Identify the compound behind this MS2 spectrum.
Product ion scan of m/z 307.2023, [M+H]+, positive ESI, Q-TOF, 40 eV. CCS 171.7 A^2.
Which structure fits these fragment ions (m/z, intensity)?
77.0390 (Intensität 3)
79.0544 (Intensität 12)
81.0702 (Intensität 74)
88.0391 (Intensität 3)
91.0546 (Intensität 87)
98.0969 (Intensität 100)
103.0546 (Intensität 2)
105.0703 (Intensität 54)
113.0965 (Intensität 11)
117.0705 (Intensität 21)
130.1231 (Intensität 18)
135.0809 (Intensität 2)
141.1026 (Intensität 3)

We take [M+H]+, so the intact neutral weighs 307.2023 - 1.0073 = 306.1950 Da.
Considering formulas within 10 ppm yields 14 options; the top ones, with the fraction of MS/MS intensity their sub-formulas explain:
C10H26N8OS 0.0 ppm, 56%
C17H26N2O3 +2.2 ppm, 99%
C15H23FN6 -5.9 ppm, 91%
The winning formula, C17H26N2O3, shows a +2.2 ppm deviation and RDBE 6.
Fragment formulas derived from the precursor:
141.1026 C7H13N2O+, loss of C10H14O2
130.1231 C7H16NO+, loss of C10H11NO2
117.0705 C9H9+, loss of C8H18N2O3
113.0965 C7H13O+, loss of C10H14N2O2
105.0703 C8H9+, loss of C9H18N2O3
98.0969 C6H12N+, loss of C11H15NO3
91.0546 C7H7+, loss of C10H20N2O3; benzyl/tropylium
81.0702 C6H9+, loss of C11H18N2O3
79.0544 C6H7+, loss of C11H20N2O3
Proposed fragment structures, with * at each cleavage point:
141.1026 *NC(=O)NC1CCCCC1*
130.1231 *NC1CCCCC1OC
117.0705 *CCC(*)c1ccccc1
113.0965 *C1CCCCC1OC
Which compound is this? 1-[(1R)-3-hydroxy-1-phenylpropyl]-3-(2-methoxycyclohexyl)urea, C17H26N2O3, SMILES O(C)C1CCCCC1NC(=O)NC(CCO)c1ccccc1.
